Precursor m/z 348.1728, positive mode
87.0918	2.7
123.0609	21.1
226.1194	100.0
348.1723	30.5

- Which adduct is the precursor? [M+H]+
- What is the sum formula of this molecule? C18H22FN3O3
- Structure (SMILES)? CC(c1ccccc1F)N1CCN(C(=O)CN2C(=O)CCC2=O)CC1
- Instrument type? Bruker timsTOF Pro 2
- Which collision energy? 20 eV
- CCS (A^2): 177.7
